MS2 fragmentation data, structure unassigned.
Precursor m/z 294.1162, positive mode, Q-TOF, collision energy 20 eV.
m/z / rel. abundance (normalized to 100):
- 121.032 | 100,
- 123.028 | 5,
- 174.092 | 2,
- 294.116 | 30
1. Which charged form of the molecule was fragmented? [M+H]+
2. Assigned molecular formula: C15H19NO3S
3. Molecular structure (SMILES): CCc1cc(OCCCS(C)(=O)=O)c2ccccc2n1
